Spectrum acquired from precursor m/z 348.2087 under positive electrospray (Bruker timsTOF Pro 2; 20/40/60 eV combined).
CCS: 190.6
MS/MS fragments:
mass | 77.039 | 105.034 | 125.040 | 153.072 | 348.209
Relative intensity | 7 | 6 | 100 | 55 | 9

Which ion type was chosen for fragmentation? [M+H]+
Calculate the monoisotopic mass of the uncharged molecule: 347.2009
Precursor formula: C19H27FN3O2+
Assigned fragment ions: 153.072 C9H10FO+, 125.040 C7H6FO+, 105.034 C7H5O+, 77.039 C6H5+
Which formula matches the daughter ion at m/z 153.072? C9H10FO+
For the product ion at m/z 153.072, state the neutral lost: C10H17N3O
Identify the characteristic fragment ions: 77.039 = phenyl
State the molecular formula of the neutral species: C19H26FN3O2
Total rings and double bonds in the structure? 8
Functional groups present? tertiary amine, benzene ring, piperidine, aryl fluoride
Structure, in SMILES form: CCOc1ccc(CN2CCCC(c3nnc(CC)o3)C2C)cc1F
